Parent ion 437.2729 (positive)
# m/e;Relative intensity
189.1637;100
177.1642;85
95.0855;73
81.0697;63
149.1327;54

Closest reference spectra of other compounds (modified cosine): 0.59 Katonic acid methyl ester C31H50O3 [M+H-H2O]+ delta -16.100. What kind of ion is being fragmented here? [M+H-2H2O]+. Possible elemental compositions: C18H44N6O4S2 (+0.4 ppm), C26H40N4O2S (-0.9 ppm), C25H44O6S (+1.9 ppm); 57 CHNOPSFCl formulas within 5 ppm. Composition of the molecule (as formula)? C25H44O6S. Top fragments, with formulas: 189.1637 C14H21+, 177.1642 C13H21+, 149.1327 C11H17+, 95.0855 C7H11+, 81.0697 C6H9+. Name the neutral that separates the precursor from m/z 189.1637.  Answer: C11H20O4S. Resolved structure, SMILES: CCC1C(O)C2C3CCC(C(C)CCOS(=O)(=O)O)C3(C)CCC2C2(C)CCC(O)CC12. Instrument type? Orbitrap ID-X. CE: NCE 30.
